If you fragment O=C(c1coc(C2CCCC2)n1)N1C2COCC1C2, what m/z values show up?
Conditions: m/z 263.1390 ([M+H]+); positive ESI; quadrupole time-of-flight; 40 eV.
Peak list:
- Intense (> 30 %): 164.071; 136.077; 81.070; 96.008
- Moderate (5–30 %): 163.087; 79.055; 182.082; 108.081; 95.024; 82.065
- Faint (≤ 5 %): 178.123; 83.050; 80.049; 94.066; 69.071; 82.029
Ion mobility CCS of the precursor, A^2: 162.2
